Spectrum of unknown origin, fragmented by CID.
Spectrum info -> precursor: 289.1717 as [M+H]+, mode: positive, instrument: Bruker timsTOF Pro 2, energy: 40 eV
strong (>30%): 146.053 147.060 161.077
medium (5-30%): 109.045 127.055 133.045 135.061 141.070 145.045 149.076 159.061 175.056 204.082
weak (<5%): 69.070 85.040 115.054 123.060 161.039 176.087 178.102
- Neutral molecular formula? C17H21FN2O
- functional_groups: urea; benzene ring; aryl fluoride
- Structure, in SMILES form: Fc1ccccc1C1=CCN(C(=O)NCCC2CC2)CC1
